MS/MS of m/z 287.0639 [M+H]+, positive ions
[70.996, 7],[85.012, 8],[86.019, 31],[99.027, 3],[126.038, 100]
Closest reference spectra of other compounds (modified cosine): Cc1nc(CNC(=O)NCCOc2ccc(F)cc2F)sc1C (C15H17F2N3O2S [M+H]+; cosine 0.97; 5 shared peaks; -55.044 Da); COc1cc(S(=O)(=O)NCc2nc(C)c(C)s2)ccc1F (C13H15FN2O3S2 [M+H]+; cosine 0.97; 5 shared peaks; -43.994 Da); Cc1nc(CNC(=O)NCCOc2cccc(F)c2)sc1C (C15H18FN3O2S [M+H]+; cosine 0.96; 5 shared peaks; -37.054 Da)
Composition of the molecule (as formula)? C10H14N4O2S2
Precursor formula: C10H15N4O2S2+
Structure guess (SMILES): Cc1nc(CNS(=O)(=O)c2cnn(C)c2)sc1C
Instrument: Bruker timsTOF Pro 2
Energy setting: 40 eV
Collision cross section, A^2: 162.9
